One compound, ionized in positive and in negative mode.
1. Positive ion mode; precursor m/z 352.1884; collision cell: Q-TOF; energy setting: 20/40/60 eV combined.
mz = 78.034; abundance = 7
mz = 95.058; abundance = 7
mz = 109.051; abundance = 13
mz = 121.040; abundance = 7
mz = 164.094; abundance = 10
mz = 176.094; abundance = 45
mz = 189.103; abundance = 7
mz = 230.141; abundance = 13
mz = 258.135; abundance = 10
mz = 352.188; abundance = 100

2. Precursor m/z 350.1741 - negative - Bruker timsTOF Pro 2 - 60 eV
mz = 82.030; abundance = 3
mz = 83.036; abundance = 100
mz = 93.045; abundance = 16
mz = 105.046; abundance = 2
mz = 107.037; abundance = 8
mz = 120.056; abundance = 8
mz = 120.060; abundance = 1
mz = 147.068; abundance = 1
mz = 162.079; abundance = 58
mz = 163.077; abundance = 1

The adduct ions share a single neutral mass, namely 351.1811 from 352.1884 as [M+H]+, 351.1814 from 350.1741 as [M-H]-.
{"formula": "C18H21N7O", "fragments": "from the [M+H]+ precursor, 258.135 C13H16N5O+; 230.141 C12H16N5+; 176.094 C8H10N5+; 164.094 C7H10N5+; 78.034 C5H4N+", "smiles": "Cc1nc2ncnn2c(N2CCC(C(=O)Nc3cccnc3)CC2)c1C"}
